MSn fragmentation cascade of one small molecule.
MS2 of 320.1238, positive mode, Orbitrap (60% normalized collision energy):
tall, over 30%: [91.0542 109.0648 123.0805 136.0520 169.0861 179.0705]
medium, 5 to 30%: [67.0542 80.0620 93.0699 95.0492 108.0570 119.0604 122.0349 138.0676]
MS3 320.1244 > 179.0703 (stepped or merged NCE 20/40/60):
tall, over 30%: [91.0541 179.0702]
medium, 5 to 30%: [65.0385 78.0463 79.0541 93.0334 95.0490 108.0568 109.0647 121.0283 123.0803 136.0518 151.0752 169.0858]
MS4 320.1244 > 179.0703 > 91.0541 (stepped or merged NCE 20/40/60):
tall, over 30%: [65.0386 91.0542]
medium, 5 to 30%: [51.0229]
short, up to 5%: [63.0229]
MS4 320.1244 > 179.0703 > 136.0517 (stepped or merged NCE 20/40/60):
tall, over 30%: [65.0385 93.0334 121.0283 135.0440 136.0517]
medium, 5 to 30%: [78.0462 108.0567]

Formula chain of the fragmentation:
C15H18N3O5+ -(C5H7N3O2)-> C10H11O3+ -(C3H4O3)-> C7H7+
C15H18N3O5+ -(C5H7N3O2)-> C10H11O3+ -(C2H3O)-> C8H8O2+
{"adduct": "[M+H]+", "formula": "C15H17N3O5", "smiles": "COc1cc(C(=O)Nc2cnn(CC(=O)O)c2)cc(OC)c1C"}
